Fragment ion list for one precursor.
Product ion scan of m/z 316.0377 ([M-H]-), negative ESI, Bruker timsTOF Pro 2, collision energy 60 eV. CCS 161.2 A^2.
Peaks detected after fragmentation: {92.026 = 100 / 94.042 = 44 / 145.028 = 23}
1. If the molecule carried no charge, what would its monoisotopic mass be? 317.0446
2. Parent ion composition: C12H9F3N3O2S-
3. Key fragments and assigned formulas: 145.028 C7H4F3-, 92.026 C4H2N3-
4. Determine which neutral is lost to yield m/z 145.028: C5H5N3O2S
5. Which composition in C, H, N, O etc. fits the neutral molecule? C12H10F3N3O2S
6. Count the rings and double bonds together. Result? 8
7. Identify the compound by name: N-(pyrazin-2-yl)-1-[2-(trifluoromethyl)phenyl]methanesulfonamide
8. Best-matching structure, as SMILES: c1cccc(C(F)(F)F)c1CS(=O)(=O)Nc1cnccn1
